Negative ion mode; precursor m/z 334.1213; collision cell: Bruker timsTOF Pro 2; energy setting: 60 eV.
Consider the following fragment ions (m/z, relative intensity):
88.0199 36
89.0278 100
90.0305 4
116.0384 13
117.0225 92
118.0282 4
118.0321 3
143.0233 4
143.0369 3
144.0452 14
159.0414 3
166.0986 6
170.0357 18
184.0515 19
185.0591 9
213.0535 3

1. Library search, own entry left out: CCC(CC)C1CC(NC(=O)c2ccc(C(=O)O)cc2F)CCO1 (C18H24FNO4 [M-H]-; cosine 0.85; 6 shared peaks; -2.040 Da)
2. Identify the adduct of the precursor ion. [M-H]-
3. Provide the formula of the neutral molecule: C16H18FN3O4
4. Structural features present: carboxylic acid; amide; benzene ring; aryl fluoride
5. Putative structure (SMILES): CC(NC(=O)c1ccc(C(=O)O)cc1F)c1nc(C(C)(C)C)no1
